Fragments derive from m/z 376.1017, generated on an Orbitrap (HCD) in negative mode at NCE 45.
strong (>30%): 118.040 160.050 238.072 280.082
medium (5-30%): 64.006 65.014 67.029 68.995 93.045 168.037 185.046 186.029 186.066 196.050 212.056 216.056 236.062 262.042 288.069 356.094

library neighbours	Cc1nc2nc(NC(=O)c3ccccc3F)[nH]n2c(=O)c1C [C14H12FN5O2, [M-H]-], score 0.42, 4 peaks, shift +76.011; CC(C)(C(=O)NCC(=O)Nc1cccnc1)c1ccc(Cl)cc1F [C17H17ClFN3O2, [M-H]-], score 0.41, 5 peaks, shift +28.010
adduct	[M-H]-
formula	C17H14F3N5O2
smiles	O=C(Nc1cccnc1)c1cnn2c1NC(c1ccco1)CC2C(F)(F)F
